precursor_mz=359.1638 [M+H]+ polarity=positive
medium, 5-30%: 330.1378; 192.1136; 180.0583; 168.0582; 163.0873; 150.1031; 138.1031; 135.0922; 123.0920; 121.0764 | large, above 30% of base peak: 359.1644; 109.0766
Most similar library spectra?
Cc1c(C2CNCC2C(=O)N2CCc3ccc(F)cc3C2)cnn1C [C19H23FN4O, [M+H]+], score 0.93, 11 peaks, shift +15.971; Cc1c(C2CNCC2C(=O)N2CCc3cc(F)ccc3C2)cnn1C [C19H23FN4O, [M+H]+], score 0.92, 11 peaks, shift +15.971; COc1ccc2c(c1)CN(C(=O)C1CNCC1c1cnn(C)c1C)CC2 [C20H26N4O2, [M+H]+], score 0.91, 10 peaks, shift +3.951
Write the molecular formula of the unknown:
C19H23ClN4O
Substructure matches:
amide; secondary amine; benzene ring; pyrrolidine; pyrazole; aryl chloride
Top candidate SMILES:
Cc1c(C2CNCC2C(=O)N2CCc3cc(Cl)ccc3C2)cnn1C
Which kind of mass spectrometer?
Bruker timsTOF Pro 2
Collision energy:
20/40/60 eV combined
CCS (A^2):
191.1
